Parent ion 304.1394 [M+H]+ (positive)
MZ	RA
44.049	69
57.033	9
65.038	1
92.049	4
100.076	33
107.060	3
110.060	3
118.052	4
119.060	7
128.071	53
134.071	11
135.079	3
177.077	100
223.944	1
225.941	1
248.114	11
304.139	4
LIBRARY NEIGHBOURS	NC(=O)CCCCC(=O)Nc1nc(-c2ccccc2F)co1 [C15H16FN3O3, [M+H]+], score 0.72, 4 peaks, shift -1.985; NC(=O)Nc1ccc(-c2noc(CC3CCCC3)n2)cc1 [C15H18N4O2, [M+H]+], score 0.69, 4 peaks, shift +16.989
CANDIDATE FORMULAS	C10H21F3N3O2P (-0.7 ppm), C13H21NO7 (+1.1 ppm), C14H25NO2S2 (-1.8 ppm), C14H17N5O3 (-3.4 ppm); 15 CHNOPSFCl formulas within 5 ppm
FORMULA	C14H17N5O3
NAME	N-[3-(5-oxo-4,5-dihydro-1H-1,2,4-triazol-3-yl)phenyl]-2-propanamidopropanamide
SMILES	CCC(=O)NC(C)C(=O)Nc1cccc(-c2n[nH]c(=O)[nH]2)c1
INSTRUMENT	Orbitrap ID-X
COLLISION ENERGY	NCE 15/20/60 merged
